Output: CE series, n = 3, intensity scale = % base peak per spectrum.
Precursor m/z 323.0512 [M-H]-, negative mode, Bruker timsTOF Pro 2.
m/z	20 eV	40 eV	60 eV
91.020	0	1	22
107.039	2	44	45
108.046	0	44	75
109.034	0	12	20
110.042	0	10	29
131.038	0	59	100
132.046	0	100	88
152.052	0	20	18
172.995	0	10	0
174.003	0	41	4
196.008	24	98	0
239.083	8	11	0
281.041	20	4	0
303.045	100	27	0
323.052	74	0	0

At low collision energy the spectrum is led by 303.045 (C14H11N2O4S-); at high energy, 131.038 (C8H5NO-) takes over.
fragments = 303.045 C14H11N2O4S-, 281.041 C12H10FN2O3S-, 174.003 C6H5FNO2S-, 152.052 C8H7FNO-, 132.046 C8H6NO-, 131.038 C8H5NO-, 110.042 C6H5FN-
formula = C14H13FN2O4S
smiles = c1c(S(=O)(=O)Nc2cccc(O)c2)ccc(F)c1NC(C)=O
name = N-{2-fluoro-5-[(3-hydroxyphenyl)sulfamoyl]phenyl}acetamide
